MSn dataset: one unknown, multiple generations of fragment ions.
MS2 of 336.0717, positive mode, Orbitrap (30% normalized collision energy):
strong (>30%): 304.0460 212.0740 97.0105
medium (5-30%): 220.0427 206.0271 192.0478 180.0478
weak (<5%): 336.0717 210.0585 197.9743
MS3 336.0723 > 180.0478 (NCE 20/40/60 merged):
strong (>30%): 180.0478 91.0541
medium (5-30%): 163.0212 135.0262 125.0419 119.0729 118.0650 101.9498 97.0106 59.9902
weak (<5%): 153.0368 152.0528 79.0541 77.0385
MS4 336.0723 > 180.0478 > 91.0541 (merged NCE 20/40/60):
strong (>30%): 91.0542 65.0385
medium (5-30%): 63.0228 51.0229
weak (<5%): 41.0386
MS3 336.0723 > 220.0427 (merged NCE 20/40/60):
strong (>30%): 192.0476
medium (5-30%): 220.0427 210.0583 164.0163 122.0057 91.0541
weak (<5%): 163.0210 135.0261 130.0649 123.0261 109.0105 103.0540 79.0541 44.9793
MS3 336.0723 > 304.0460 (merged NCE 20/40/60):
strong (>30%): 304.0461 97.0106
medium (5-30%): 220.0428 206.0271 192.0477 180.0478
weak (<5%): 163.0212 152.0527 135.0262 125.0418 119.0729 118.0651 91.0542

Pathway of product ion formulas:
C16H18NO3S2+ -(C7H8O2S)-> C9H10NOS+
C16H18NO3S2+ -(C5H8OS)-> C11H10NO2S+
C16H18NO3S2+ -(CH4O)-> C15H14NO2S2+
Which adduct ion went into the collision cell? [M+H]+
What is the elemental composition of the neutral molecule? C16H17NO3S2
Predicted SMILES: COC(=O)c1c(NC(=O)Cc2cccs2)sc2c1CCCC2
